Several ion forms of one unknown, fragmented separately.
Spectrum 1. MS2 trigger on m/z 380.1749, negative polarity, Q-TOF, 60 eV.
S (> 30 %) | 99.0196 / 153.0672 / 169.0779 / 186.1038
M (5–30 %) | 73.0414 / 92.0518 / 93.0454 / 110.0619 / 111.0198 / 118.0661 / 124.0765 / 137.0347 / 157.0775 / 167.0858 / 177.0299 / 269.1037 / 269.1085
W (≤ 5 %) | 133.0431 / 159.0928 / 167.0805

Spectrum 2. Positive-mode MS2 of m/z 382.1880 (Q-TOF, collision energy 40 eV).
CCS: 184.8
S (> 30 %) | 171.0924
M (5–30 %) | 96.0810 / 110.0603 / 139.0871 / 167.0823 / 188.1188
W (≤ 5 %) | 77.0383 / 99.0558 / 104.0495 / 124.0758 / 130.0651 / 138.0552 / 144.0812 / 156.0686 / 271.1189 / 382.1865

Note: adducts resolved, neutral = 381.1822 from 380.1749 as [M-H]-; 381.1807 from 382.1880 as [M+H]+.
Formula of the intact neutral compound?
C20H23N5O3
Q: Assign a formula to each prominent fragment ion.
from the [M+H]+ precursor, 188.1188 C11H14N3+; 171.0924 C11H11N2+; 167.0823 C8H11N2O2+; 139.0871 C7H11N2O+; 96.0810 C6H10N+
Candidate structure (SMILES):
C1CC1C1(C)NC(=O)N(CC(=O)NCCc2cnn(-c3ccccc3)c2)C1=O
